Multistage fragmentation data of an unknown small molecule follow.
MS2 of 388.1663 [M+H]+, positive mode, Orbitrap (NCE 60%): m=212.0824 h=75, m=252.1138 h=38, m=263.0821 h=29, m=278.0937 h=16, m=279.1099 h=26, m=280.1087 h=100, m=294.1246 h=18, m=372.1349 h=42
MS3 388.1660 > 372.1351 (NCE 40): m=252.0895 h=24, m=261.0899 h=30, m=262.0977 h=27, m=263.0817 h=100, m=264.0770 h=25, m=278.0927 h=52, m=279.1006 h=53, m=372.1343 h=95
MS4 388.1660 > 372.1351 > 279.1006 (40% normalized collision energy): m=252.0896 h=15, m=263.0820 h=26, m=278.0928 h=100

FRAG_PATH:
C23H22N3O3+ -(CH4)-> C22H18N3O3+
Which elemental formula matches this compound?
C23H21N3O3
SMILES:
COc1cc2ncnc(Nc3ccc(Oc4ccccc4)cc3C)c2cc1OC
What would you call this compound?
APS-2-79
